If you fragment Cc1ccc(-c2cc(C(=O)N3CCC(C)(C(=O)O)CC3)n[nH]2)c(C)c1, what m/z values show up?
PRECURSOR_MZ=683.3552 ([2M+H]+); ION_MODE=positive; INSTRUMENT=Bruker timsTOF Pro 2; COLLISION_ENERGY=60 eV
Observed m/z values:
big peaks [above 30% of base peak]: 199.087,342.182,228.113,296.176
mid-size peaks [5-30%]: 216.113,144.102,126.092,98.096
